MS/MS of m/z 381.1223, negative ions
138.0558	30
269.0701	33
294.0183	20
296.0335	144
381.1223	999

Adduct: [M-H]-
Formula: C19H19ClN6O
Smiles: CC(CN(C)C)Oc1nc(Nc2cc3cccc(Cl)c3cn2)cnc1C#N
Instrument: Orbitrap ID-X
Collision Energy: 20% (normalized)
